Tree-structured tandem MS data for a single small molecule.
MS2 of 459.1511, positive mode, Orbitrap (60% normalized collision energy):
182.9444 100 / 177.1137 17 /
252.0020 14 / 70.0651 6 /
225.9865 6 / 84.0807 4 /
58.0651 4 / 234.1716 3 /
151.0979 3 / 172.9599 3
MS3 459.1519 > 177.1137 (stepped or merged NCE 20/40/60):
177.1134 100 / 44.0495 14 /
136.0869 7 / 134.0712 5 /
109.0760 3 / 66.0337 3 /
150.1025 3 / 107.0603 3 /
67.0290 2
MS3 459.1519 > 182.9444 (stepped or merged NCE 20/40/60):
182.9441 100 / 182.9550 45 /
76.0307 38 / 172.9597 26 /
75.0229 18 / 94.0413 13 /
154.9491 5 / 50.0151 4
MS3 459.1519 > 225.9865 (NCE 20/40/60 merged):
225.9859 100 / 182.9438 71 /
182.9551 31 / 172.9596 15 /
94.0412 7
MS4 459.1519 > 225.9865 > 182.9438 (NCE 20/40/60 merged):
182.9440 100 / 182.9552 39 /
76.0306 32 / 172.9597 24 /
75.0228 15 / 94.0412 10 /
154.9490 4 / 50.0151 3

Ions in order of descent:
C21H28BrN6O+ -(C12H15BrN2O)-> C9H13N4+
C21H28BrN6O+ -(C14H24N6)-> C7H4BrO+
C21H28BrN6O+ -(C12H19N5)-> C9H9BrNO+ -(C2H5N)-> C7H4BrO+
- In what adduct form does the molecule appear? [M+H]+
- Elemental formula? C21H27BrN6O
- Connectivity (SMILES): Cc1cc(N2CCN(C)CC2)nc(N2CCN(C(=O)c3ccc(Br)cc3)CC2)n1
